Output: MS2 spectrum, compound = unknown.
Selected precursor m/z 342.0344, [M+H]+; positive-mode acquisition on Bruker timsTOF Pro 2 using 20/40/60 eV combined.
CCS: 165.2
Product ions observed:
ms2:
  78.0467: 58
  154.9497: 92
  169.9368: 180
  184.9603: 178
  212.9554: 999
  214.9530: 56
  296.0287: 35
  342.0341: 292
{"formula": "C14H16BrNO4", "smiles": "COc1ccc(Br)c(C(=O)N2CCC(C)(C(=O)O)C2)c1"}
